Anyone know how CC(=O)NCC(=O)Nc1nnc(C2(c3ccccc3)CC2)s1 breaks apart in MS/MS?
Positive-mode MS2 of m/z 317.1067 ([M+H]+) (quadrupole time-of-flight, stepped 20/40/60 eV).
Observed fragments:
mz[115.055]=7 <C9H7+>
mz[117.070]=9 <C9H9+>
mz[143.074]=7
mz[147.027]=2
mz[176.053]=6
mz[189.036]=8
mz[218.076]=100 <C11H12N3S+>
mz[317.108]=8 <C15H17N4O2S+>
Collision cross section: 173.3
